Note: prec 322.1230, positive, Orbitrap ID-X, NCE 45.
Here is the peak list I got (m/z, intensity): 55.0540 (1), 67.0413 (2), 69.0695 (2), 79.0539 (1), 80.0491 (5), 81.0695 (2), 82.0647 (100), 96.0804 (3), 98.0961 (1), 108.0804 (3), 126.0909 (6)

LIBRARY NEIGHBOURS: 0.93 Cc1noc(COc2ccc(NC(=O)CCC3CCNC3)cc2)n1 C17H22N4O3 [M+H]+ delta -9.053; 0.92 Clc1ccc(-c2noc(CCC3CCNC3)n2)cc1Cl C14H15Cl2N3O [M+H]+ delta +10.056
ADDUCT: [M+H]+
CANDIDATE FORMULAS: C15H16F5NO (+1.6 ppm), C20H16FNO2 (-2.4 ppm), C14H24ClNO3S (-2.5 ppm), C15H19N3O3S (+3.1 ppm), C13H21F2N3S2 (+3.8 ppm); 25 CHNOPSFCl formulas within 5 ppm
FORMULA: C15H19N3O3S
SMILES: CS(=O)(=O)c1ccc(-c2noc(CCC3CCNC3)n2)cc1
